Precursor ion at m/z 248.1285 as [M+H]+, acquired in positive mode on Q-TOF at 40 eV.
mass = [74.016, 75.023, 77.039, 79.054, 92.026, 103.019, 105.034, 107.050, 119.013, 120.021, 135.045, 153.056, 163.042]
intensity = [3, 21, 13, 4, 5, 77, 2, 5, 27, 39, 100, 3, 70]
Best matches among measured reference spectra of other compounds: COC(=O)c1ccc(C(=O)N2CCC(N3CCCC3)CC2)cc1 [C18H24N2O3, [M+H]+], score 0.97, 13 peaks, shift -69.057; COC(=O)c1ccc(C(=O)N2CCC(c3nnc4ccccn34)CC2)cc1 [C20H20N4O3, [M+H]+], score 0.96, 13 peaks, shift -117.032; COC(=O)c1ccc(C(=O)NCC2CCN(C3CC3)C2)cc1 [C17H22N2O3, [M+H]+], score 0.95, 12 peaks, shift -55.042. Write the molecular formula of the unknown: C14H17NO3. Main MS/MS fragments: 135.045 C8H7O2+, 120.021 C7H4O2+, 103.019 C7H3O+. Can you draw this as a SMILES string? CCN(C(=O)c1ccc(C(=O)OC)cc1)C1CC1.
